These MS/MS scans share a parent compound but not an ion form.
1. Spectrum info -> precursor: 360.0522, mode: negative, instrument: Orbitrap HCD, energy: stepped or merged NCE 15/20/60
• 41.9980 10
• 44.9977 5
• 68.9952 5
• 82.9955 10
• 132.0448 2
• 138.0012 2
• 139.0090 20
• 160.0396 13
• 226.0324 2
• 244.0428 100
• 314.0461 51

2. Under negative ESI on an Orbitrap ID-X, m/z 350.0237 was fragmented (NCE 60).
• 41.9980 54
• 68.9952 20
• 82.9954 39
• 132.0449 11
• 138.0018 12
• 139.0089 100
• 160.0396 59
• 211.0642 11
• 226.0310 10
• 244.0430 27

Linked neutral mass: 315.0540 from 360.0522 as [M+HCOO]-; 315.0543 from 350.0237 as [M+Cl]-
1. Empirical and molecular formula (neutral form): C14H12F3NO2S
2. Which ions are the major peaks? from the [M+HCOO]- precursor, 314.0461 C14H11F3NO2S-; 160.0396 C9H6NO2-; 68.9952 CF3-; 41.9980 CNO-
3. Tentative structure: O=C(NCC(O)(c1ccccc1)C(F)(F)F)c1ccsc1
